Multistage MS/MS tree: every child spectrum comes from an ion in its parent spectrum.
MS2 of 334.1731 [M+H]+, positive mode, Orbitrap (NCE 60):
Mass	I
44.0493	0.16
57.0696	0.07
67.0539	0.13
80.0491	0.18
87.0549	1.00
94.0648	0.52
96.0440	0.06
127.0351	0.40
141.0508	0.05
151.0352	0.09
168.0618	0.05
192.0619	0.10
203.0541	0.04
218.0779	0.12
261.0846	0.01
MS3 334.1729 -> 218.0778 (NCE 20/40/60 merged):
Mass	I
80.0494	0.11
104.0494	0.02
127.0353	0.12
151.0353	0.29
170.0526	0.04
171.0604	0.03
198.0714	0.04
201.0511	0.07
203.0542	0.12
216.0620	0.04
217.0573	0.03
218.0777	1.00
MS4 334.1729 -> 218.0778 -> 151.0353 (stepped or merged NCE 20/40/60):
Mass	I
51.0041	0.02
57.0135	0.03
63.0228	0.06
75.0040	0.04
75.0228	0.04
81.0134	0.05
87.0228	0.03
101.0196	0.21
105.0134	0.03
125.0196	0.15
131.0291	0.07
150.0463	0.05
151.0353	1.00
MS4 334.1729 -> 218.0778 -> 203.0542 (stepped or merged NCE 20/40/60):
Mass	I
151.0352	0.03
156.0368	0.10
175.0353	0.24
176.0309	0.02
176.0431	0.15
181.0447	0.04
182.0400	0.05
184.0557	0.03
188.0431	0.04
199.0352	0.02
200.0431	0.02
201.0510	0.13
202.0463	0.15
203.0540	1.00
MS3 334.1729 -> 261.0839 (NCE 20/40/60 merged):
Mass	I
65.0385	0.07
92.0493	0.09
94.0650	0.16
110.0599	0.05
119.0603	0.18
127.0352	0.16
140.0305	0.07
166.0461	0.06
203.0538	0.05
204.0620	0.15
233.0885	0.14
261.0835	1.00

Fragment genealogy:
C18H22F2N3O+ -(C5H12N2O)-> C13H10F2N+ -(C4H5N)-> C9H5F2+
C18H22F2N3O+ -(C5H12N2O)-> C13H10F2N+ -(CH3)-> C12H7F2N+
C18H22F2N3O+ -(C4H11N)-> C14H11F2N2O+
Formula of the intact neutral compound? C18H21F2N3O
Structure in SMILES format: CC(C)(C)NC(=O)N1CCn2cccc2C1c1ccc(F)c(F)c1
